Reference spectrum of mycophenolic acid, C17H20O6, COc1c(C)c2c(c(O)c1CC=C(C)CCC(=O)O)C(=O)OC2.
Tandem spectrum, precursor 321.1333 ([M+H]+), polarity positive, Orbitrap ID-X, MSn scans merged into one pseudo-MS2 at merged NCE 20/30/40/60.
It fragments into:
moderate [5–30 %] at m/z 51.023; 65.038; 77.038; 131.049; 195.065; 275.128; 321.134.
intense [> 30 %] at m/z 91.054; 95.049; 103.054; 159.044; 177.055; 207.065.
